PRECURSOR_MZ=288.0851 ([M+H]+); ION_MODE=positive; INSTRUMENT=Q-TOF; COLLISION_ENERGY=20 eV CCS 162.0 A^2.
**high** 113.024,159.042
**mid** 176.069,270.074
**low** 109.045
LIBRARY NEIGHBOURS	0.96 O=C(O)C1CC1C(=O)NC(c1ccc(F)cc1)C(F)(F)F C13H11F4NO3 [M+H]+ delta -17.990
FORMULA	C13H12F3NO3
FRAGMENTS	270.074 C13H11F3NO2+, 176.069 C8H9F3N+, 159.042 C8H6F3+, 113.024 C5H5O3+
NAME	2-[(2,2,2-trifluoro-1-phenylethyl)carbamoyl]cyclopropane-1-carboxylic acid
SMILES	O=C(O)C1CC1C(=O)NC(c1ccccc1)C(F)(F)F
